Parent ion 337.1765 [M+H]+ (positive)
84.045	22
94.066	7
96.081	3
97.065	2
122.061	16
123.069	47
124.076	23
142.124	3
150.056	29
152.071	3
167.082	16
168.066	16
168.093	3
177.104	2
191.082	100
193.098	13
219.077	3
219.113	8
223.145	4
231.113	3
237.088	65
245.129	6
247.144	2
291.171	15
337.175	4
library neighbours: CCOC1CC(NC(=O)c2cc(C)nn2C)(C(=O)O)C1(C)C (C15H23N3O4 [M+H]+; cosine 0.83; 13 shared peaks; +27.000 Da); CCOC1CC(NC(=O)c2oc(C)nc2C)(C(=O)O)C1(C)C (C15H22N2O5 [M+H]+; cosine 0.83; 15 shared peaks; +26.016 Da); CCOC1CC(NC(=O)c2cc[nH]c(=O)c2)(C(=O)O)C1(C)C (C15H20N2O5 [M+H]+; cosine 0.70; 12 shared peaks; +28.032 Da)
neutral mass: 336.1685
candidate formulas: C17H24N2O5 (+2.1 ppm), C12H22F2N6O3 (-8.7 ppm), C20H26F2S (-9.2 ppm); 39 CHNOPSFCl formulas within 10 ppm
formula: C17H24N2O5
smiles: CCOC1CC(NC(=O)c2oc(C3CC3)nc2C)(C(=O)O)C1(C)C
instrument: Bruker timsTOF Pro 2
collision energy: 40 eV
ccs: 188.2
